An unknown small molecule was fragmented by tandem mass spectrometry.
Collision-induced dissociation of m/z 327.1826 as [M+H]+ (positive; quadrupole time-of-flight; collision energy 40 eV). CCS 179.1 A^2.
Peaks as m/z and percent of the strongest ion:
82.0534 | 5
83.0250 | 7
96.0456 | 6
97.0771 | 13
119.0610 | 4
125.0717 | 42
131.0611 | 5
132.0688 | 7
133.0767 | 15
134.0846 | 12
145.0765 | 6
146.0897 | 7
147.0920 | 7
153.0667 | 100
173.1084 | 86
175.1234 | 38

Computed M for [M+H]+: 327.1826 - 1.0073 = 326.1753
Neutral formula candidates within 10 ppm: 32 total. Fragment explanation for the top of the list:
C15H23FN4O3 -0.3 ppm, 98%
C16H27N2O3P -1.9 ppm, 98%
C18H22N4O2 +3.2 ppm, 98%
C15H26N4O2S -7.1 ppm, 98%
Parsimony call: C18H22N4O2 (+3.2 ppm, RDBE 10) beats C15H23FN4O3, which covers the fragments equally but needs more heteroatom kinds.
Formulas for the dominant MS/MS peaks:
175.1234 C11H15N2+, loss of C7H8N2O2
173.1084 C11H13N2+, loss of C7H10N2O2
153.0667 C7H9N2O2+, loss of C11H14N2
133.0767 C8H9N2+, loss of C10H14N2O2
125.0717 C6H9N2O+, loss of C12H14N2O
For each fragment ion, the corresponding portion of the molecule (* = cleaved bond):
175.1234 *N1CCN(C2CC2)c2ccccc21
173.1084 *N1CCN(C2CC2)c2ccccc21
153.0667 *C(=O)CCCc1nc(C)no1
133.0767 *N1CCN(*)c2ccccc21
Answer: 1-(4-cyclopropyl-1,2,3,4-tetrahydroquinoxalin-1-yl)-4-(3-methyl-1,2,4-oxadiazol-5-yl)butan-1-one; C18H22N4O2; C1CC1N1CCN(C(=O)CCCc2nc(C)no2)c2ccccc21
